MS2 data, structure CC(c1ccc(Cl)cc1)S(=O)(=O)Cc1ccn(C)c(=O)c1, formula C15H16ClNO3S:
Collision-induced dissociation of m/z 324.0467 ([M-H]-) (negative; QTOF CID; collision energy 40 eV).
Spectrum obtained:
STRONG (>30%): 121.0525 [C7H7NO-]; 122.0603 [C7H8NO-]. MEDIUM (5-30%): 107.0378 [C6H5NO-]; 137.0473; 185.0141. WEAK (<5%): 108.0460 [C6H6NO-].
Ion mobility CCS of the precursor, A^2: 171.8
